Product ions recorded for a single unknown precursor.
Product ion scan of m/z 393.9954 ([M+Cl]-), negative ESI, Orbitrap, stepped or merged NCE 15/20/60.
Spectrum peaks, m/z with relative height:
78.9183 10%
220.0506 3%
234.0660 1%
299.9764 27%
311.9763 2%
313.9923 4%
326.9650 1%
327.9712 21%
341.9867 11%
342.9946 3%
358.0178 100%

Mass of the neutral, [M+Cl]- basis: 393.9954 - 34.9694 = 359.0260 Da
The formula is C16H14BrN3O2 (-2.6 ppm, RDBE 11).
Going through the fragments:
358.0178 C16H13BrN3O2-, loss of hydrogen chloride (ClH)
341.9867 C15H9BrN3O2-, loss of CH5Cl
327.9712 C14H7BrN3O2-, loss of C2H7Cl
313.9923 C14H9BrN3O-, loss of C2H5ClO
299.9764 C13H7BrN3O-, loss of C3H7ClO
78.9183 Br-, loss of C16H14ClN3O2; bromide
Possible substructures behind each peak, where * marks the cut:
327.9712 *Oc1cc2ncnc(Nc3cccc(Br)c3)c2cc1O*
Final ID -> COc1cc2ncnc(Nc3cccc(Br)c3)c2cc1OC | C16H14BrN3O2
